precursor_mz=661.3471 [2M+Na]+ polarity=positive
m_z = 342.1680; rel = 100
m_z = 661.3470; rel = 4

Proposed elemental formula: C18H25NO4
Give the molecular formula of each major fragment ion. 342.1680 C18H25NNaO4+
Instrument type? Bruker timsTOF Pro 2
CE: 20 eV
Collision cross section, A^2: 267.1
